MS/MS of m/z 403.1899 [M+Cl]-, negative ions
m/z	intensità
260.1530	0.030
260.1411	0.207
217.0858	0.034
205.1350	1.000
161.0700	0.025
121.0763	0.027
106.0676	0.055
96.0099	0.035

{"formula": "C21H28N4O2", "smiles": "CCCN(CC(=O)Nc1ccccc1C)C(=O)Cn1cnc2c1CCCC2", "instrument": "Bruker timsTOF Pro 2", "collision_energy": "40 eV", "ccs": "205.6"}
